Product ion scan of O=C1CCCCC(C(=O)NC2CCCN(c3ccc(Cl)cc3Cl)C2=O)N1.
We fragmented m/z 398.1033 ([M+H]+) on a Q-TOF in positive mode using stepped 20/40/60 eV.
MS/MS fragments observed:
> 30 %	259.0411 [C11H13Cl2N2O+], 214.0196 [C10H10Cl2N+], 380.0940 [C18H20Cl2N3O2+]
5–30 %	352.0994 [C17H20Cl2N3O+], 398.1051 [C18H22Cl2N3O3+], 241.0305 [C11H11Cl2N2+], 112.0768 [C6H10NO+], 171.9723 [C7H4Cl2N+]
CCS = 192.7
